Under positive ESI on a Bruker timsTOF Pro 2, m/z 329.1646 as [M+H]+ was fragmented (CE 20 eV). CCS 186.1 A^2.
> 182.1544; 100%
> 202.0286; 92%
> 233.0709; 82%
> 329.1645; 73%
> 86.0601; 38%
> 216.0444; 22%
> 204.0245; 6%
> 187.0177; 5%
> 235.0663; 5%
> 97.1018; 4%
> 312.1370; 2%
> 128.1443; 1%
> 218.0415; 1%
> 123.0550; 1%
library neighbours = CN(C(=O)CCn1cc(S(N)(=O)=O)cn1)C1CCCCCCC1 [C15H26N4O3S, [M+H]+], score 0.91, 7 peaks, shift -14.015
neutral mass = 328.1569
candidate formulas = C14H24N4O3S (+1.3 ppm), C11H23ClF2N6O (-5.1 ppm), C20H25O2P (-5.8 ppm); 43 CHNOPSFCl formulas within 10 ppm
formula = C14H24N4O3S
precursor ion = C14H25N4O3S+
fragments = 233.0709 C7H13N4O3S+; 182.1544 C11H20NO+; 86.0601 C4H8NO+
rdbe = 5
smiles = CN(C(=O)CCn1cc(S(N)(=O)=O)cn1)C1CCCCCC1
